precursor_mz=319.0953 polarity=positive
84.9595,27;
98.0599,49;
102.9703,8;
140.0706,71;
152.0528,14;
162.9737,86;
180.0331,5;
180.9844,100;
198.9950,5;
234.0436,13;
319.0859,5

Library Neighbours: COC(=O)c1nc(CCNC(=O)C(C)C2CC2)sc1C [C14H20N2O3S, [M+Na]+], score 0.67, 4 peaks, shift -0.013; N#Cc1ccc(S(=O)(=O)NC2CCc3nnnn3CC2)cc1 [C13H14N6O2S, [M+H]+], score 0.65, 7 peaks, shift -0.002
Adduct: [M+H]+
Neutral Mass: 318.0884
Formula: C15H15ClN4O2
Fragments: 234.0436 C11H9ClN3O+; 180.0331 C8H7ClN3+; 140.0706 C7H10NO2+; 98.0599 C5H8NO+
Smiles: O=C(CCN1CCCC1=O)Nc1ccc2cc(Cl)cnc2n1
Instrument: Orbitrap ID-X
Collision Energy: 30% (normalized)
